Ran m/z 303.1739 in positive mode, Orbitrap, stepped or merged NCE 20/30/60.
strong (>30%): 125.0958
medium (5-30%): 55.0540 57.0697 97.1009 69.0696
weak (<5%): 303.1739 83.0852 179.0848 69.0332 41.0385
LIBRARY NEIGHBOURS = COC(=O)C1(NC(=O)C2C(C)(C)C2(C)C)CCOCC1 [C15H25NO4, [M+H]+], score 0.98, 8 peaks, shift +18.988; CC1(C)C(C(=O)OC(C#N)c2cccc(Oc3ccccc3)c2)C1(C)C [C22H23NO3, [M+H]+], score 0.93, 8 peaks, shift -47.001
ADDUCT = [M+H]+
FORMULA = C14H26N2O3S
FRAGMENTS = 125.0958 C8H13O+; 97.1009 C7H13+; 69.0696 C5H9+; 57.0697 C4H9+; 55.0540 C4H7+
DIAGNOSTIC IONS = 57.0697 = butyl cation
SMILES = CC1(C)C(C(=O)NCC2CCN(S(C)(=O)=O)C2)C1(C)C
